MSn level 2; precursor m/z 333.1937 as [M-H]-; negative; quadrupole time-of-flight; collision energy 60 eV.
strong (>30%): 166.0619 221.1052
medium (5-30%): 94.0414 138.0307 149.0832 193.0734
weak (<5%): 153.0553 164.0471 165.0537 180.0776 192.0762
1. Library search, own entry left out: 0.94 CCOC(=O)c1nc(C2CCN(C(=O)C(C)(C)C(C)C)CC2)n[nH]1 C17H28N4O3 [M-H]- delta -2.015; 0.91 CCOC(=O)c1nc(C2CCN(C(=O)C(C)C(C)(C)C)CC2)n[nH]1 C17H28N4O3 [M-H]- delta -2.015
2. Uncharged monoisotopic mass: 334.2005
3. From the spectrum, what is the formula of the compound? C17H26N4O3
4. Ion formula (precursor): C17H25N4O3-
5. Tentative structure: C=CC(C)(CC)C(=O)N1CCC(c2nc(C(=O)OCC)n[nH]2)CC1
